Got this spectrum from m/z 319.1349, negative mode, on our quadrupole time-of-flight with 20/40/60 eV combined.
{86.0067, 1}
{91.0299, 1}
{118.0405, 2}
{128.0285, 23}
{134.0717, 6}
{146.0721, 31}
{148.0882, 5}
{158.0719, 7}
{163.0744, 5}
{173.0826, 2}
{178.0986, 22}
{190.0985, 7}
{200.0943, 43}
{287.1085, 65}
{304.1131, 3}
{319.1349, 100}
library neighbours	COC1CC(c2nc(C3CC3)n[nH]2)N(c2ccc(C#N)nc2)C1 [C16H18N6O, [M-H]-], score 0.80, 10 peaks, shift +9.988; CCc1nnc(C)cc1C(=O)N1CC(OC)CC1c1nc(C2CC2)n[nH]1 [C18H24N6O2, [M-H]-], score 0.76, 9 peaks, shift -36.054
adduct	[M-H]-
neutral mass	320.1419
formula	C14H20N6OS
fragments	287.1085 C13H15N6S-; 178.0986 C9H12N3O-; 158.0719 C9H8N3-; 146.0721 C8H8N3-; 128.0285 C4H6N3S-
smiles	CCc1nsc(N2CC(OC)CC2c2nc(C3CC3)n[nH]2)n1
